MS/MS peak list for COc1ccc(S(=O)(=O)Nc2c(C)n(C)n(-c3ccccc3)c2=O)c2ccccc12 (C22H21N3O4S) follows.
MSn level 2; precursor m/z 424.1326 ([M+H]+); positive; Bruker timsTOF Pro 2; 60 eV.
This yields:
{"peaks": [[83.061, 100], [109.040, 7], [145.065, 3], [147.055, 3], [157.065, 4], [173.061, 5], [173.072, 5], [202.098, 20]]}
